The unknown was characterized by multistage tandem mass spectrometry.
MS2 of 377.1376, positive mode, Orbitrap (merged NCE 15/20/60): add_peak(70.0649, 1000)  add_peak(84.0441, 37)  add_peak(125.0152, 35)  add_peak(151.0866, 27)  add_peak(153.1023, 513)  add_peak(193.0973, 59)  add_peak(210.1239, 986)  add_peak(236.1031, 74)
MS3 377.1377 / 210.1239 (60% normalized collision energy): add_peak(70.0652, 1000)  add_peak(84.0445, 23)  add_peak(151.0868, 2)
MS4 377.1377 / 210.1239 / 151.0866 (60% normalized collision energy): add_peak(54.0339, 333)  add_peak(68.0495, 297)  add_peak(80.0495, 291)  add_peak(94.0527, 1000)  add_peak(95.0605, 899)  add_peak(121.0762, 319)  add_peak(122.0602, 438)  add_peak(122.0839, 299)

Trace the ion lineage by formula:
C18H22ClN4O3+, minus C8H6ClNO gives C10H16N3O2+, minus C2H5NO gives C8H11N2O+
1. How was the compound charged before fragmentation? [M+H]+
2. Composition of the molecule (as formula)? C18H21ClN4O3
3. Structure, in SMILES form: Cc1cc(C2CCCN2C(=O)CNC(=O)NCc2ccc(Cl)cc2)no1
